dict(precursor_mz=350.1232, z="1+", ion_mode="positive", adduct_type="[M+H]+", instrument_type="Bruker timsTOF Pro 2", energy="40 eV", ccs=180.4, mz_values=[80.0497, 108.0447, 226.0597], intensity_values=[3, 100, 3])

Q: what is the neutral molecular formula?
C16H14F3N5O
Give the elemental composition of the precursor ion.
C16H15F3N5O+
MS2 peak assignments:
108.0447 C6H6NO+
What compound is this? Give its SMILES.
Cc1[nH]ccc1C(=O)NC(c1cccc(C(F)(F)F)c1)c1nnc[nH]1
